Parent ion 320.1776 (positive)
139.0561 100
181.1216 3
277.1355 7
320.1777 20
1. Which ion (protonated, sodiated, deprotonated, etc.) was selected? [M+H]+
2. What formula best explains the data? C17H22FN3O2
3. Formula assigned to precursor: C17H23FN3O2+
4. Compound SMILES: COc1ccc(CN2CCOCC2c2c(C)n[nH]c2C)cc1F
5. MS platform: Bruker timsTOF Pro 2
6. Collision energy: 20 eV
7. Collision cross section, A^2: 176.5
